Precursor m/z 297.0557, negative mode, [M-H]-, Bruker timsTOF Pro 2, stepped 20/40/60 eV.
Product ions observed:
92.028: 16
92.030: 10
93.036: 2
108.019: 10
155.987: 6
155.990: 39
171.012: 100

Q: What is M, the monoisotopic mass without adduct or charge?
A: 298.0623
Q: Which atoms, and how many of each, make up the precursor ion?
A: C12H13N2O5S-
Q: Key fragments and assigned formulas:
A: 171.012 C7H7O3S-, 92.028 C6H4O-
Q: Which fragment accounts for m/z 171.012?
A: C7H7O3S-
Q: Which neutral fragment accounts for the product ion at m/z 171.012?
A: C5H6N2O2
Q: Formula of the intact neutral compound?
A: C12H14N2O5S
Q: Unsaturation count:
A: 7
Q: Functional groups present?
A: amide, urea, benzene ring
Q: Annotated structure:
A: CS(=O)(=O)c1ccc(OCC(=O)N2CCNC2=O)cc1
Q: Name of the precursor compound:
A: 1-[2-(4-methanesulfonylphenoxy)acetyl]imidazolidin-2-one
